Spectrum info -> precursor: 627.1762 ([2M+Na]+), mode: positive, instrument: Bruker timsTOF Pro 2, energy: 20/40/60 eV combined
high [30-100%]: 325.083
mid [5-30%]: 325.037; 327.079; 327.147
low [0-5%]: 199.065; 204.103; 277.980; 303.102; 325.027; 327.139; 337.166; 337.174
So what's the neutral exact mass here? 302.0936. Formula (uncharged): C12H18N2O5S. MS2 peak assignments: 325.083 C12H18N2NaO5S+. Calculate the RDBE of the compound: 5. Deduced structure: CNC(=O)C1(COC)CCCN1S(=O)(=O)c1ccoc1.
